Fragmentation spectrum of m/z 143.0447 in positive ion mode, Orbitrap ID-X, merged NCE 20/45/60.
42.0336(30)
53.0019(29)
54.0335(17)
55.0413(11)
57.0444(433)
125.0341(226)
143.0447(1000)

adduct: [M+H]+
neutral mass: 142.0378
candidate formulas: C3H8F2N2S (-1.4 ppm), C5H6N2O3 (-2.9 ppm)
formula: C5H6N2O3
fragments: 125.0341 C5H5N2O2+; 57.0444 C2H5N2+
neutral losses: H2O (water) to 125.0341
smiles: Cn1[nH]cc(C(=O)O)c1=O
